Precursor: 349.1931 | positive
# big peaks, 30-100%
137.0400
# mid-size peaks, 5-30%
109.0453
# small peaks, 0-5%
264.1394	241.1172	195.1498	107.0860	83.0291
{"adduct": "[M+H]+", "neutral_mass": "348.1849", "formula": "C19H25FN2O3", "fragments": "137.0400 C8H6FO+, 109.0453 C7H6F+", "groups": "amide; benzene ring; piperidine; aryl fluoride", "smiles": "Cc1cc(F)cc(C(=O)N2CCC(CC3OCCC3C(N)=O)CC2)c1", "instrument": "Bruker timsTOF Pro 2", "collision_energy": "40 eV", "ccs": "182.2"}
